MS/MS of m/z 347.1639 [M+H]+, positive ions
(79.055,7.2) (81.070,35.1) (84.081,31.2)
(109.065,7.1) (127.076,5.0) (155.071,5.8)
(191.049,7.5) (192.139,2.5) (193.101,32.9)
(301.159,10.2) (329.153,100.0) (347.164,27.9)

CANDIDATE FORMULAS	C21H24F2S (-0.2 ppm), C15H26N2O5S (+1.1 ppm), C16H27FN2OS2 (+5.0 ppm), C21H21F3O (+6.3 ppm), C18H28ClFOS (+9.5 ppm); 65 CHNOPSFCl formulas within 10 ppm
FORMULA	C15H26N2O5S
GROUPS	carboxylic acid, amide, sulfonamide, piperidine
SMILES	CN(C1CCN(C(=O)C2CCCC(C(=O)O)C2)CC1)S(C)(=O)=O
NAME	3-[4-(N-methylmethanesulfonamido)piperidine-1-carbonyl]cyclohexane-1-carboxylic acid
INSTRUMENT	Bruker timsTOF Pro 2
COLLISION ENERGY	stepped 20/40/60 eV
CCS	179.5
